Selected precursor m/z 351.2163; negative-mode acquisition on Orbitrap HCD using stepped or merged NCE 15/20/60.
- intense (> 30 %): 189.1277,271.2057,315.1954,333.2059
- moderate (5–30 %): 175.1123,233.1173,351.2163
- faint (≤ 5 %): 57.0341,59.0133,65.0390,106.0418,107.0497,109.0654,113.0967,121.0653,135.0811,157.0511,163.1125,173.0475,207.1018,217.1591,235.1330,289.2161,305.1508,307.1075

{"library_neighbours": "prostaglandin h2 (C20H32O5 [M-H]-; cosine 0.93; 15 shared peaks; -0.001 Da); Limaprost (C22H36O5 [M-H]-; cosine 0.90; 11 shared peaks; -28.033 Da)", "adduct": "[M-H]-", "formula": "C20H32O5", "class": "Fatty Acyls / Eicosanoids", "name": "Prostaglandin E2", "smiles": "CCCCCC(O)C=CC1C(O)CC(=O)C1CC=CCCCC(=O)O", "reported_from": "Larix sibirica, Populus candicans, Populus balsamifera and others"}
